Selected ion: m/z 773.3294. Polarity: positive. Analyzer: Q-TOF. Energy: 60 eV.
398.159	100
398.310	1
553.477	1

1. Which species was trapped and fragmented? [2M+Na]+
2. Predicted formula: C21H21N5O2
3. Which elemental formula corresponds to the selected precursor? C42H42N10NaO4+
4. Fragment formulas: 398.159 C21H21N5NaO2+
